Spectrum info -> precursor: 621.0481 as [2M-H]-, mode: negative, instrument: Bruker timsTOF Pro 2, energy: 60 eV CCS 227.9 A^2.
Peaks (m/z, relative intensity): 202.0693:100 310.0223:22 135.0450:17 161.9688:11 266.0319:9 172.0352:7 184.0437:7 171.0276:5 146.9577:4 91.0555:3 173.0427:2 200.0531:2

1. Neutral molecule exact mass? 311.0286
2. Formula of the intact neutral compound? C13H13NO4S2
3. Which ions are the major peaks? 310.0223 C13H12NO4S2-; 266.0319 C12H12NO2S2-; 184.0437 C8H10NO2S-; 161.9688 C4H4NO2S2-; 135.0450 C8H7O2-
4. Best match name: 3-[2-(thiophene-2-sulfonamido)ethyl]benzoic acid
5. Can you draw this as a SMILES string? O=C(O)c1cccc(CCNS(=O)(=O)c2cccs2)c1
